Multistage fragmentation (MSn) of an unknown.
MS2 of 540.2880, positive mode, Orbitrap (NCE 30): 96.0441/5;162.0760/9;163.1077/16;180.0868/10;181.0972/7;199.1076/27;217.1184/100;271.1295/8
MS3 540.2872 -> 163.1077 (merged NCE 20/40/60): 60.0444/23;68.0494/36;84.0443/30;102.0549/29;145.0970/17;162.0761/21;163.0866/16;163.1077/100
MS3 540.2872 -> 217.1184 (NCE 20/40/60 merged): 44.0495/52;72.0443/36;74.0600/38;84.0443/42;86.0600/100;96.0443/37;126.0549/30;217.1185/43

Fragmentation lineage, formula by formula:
C21H42N5O11+ -(C15H27N3O8)-> C6H15N2O3+
C21H42N5O11+ -(C12H25N3O7)-> C9H17N2O4+
State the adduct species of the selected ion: [M+H]+
Which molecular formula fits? C21H41N5O11
Classification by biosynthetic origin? Carbohydrates / Polyols / Amino cyclitols
Which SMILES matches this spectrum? CNC1C(OC2OC(CO)C(N)C(O)C2O)OC2CC(N)C(OC3C(N)CC(N)C(O)C3O)OC2C1O
Compound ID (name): apramycin
